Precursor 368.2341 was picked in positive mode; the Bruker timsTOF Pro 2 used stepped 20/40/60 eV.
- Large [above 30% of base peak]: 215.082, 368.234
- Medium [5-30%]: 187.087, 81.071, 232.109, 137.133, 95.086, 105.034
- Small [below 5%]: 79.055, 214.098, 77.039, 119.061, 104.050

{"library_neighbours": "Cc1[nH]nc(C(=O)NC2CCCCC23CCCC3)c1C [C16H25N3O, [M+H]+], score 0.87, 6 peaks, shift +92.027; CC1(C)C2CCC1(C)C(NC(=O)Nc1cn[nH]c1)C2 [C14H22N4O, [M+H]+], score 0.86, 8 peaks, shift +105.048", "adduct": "[M+H]+", "formula": "C22H29N3O2", "fragments": "232.109 C12H14N3O2+, 215.082 C12H11N2O2+, 187.087 C11H11N2O+, 137.133 C10H17+, 81.071 C6H9+", "smiles": "CC1(C)C2CCC1(C)C(NC(=O)CCCc1nnc(-c3ccccc3)o1)C2"}
